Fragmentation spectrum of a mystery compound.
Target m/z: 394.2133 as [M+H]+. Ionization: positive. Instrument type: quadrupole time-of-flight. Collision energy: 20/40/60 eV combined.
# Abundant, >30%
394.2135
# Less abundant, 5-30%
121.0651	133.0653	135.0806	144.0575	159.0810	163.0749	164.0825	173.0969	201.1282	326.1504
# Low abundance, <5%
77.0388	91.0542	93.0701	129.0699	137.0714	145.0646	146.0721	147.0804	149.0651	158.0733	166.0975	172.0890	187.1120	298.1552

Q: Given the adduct [M+H]+, what is the neutral mass? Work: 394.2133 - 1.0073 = 393.2060 Da.
61 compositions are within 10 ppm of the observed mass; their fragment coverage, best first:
C17H28N7O2P +4.6 ppm, 100%
C16H24FN9O2 +5.9 ppm, 100%
C16H27N9OS +0.2 ppm, 99%
C23H27N3O3 +2.0 ppm, 99%
C21H32NO4P -2.2 ppm, 99%
Explained-intensity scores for C23H27N3O3 and C17H28N7O2P are indistinguishable; the molecular formula is C23H27N3O3 (+2.0 ppm, RDBE 12).
Sub-formulas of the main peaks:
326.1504 C18H20N3O3+, loss of C5H8
201.1282 C14H17O+, loss of C9H11N3O2
173.0969 C12H13O+, loss of C11H15N3O2
164.0825 C8H10N3O+, loss of C15H18O2
159.0810 C11H11O+, loss of C12H17N3O2
144.0575 C8H6N3+, loss of C15H22O3
135.0806 C9H11O+, loss of C14H17N3O2
133.0653 C9H9O+, loss of C14H19N3O2
121.0651 C8H9O+, loss of C15H19N3O2
Each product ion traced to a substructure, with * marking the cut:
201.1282 *C1(c2ccc(OC)cc2)CC2(CCC2)C1
164.0825 *N1CCc2nn(C)c(=O)cc2C1
121.0651 *C(=O)C1(*)CC2(CCC2)C1
ID: COc1ccc(C2(C(=O)N3CCc4nn(C)c(=O)cc4C3)CC3(CCC3)C2)cc1  FORMULA: C23H27N3O3
